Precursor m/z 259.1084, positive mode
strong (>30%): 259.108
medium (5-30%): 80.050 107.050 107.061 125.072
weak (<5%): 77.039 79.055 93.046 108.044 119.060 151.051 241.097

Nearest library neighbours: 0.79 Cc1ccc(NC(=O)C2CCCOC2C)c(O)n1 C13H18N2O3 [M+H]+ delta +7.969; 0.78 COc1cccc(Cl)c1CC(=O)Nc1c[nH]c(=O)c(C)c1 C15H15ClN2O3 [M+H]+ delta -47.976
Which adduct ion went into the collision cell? [M+H]+
Which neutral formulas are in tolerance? C9H17F3N2OS (-1.0 ppm), C6H16ClFN6O2 (+1.5 ppm), C14H14N2O3 (+2.6 ppm), C8H15N6O2P (+6.6 ppm), C12H11FN6 (-7.0 ppm); 25 CHNOPSFCl formulas within 10 ppm
Give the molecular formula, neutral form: C14H14N2O3
Neutral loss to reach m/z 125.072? C8H6O2
What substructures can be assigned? amide, phenol, benzene ring, pyridine
Structure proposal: Cc1cc(NC(=O)Cc2ccccc2O)c[nH]c1=O
Instrument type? Bruker timsTOF Pro 2
Collision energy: 20/40/60 eV combined
Collision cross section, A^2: 161.8
